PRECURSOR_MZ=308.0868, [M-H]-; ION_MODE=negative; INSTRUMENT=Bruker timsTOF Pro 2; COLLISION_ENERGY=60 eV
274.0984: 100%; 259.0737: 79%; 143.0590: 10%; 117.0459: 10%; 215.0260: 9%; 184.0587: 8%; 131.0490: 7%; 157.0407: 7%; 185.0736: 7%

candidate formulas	C17H15N3OS (+1.6 ppm), C8H15F4N3O5 (-2.3 ppm), C11H20ClN3O3S (+8.7 ppm); 48 CHNOPSFCl formulas within 10 ppm
formula	C17H15N3OS
fragments	185.0736 C11H9N2O-
smiles	Cc1c(-c2ccccc2)[nH]c(SCc2ccccn2)nc1=O
name	5-methyl-6-phenyl-2-{[(pyridin-2-yl)methyl]sulfanyl}-1,4-dihydropyrimidin-4-one
